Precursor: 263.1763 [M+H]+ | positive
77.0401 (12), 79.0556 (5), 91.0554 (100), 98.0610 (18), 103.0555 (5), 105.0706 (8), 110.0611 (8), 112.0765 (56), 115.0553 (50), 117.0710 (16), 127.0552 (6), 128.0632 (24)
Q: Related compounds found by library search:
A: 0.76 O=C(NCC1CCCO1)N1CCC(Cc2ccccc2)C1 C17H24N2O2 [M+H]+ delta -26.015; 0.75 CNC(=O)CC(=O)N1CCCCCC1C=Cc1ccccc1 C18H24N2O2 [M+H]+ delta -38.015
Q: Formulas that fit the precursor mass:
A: C15H22N2O2 (+3.4 ppm), C8H19FN8O (+9.3 ppm), C12H26N2O2S (-9.4 ppm); 8 CHNOPSFCl formulas within 10 ppm
Q: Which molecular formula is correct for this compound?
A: C15H22N2O2
Q: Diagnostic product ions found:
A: 91.0554 = benzyl/tropylium, 77.0401 = phenyl
Q: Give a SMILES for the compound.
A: CN(CCN)C(=O)C1CCCOC1c1ccccc1
Q: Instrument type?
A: Bruker timsTOF Pro 2
Q: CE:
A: 60 eV
Q: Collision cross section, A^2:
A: 161.4
